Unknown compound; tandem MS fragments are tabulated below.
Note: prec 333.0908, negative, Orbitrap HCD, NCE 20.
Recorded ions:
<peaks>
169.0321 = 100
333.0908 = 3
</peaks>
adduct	[M-H]-
formula	C16H18N2O4S
smiles	CCc1ccccc1S(=O)(=O)N(CC(=O)O)Cc1cccnc1
